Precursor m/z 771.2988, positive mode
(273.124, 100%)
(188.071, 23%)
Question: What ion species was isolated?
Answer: [2M+H]+
Question: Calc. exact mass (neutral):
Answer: 385.1460
Question: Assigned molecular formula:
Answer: C20H23N3O3S
Question: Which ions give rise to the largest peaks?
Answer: 273.124 C15H17N2O3+, 188.071 C11H10NO2+
Question: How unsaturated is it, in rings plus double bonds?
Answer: 11
Question: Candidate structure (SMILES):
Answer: CCN(CC(=O)NCc1cccs1)C(=O)c1ccc(N2CCCC2=O)cc1
Question: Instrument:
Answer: Bruker timsTOF Pro 2
Question: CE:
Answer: 40 eV
Question: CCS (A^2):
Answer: 270.9
